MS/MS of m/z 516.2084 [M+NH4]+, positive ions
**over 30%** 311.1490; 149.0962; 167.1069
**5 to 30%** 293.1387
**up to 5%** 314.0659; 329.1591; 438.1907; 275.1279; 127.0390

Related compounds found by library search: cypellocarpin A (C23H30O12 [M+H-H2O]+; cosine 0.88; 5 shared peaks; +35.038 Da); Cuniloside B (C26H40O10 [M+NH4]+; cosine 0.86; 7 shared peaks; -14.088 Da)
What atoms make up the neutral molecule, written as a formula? C23H30O12
Which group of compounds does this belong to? Lipids and lipid-like molecules / Saccharolipids
Biosynthetic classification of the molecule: Shikimates and Phenylpropanoids / Phenolic acids (C6-C1) / Gallotannins
2D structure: CC(C)(O)C1CC=C(C(=O)OCC2OC(Oc3c(O)cc(C(=O)O)cc3O)C(O)C(O)C2O)CC1
Name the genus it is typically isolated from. Eucalyptus
Which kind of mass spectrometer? Orbitrap ID-X
Collision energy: NCE 15%
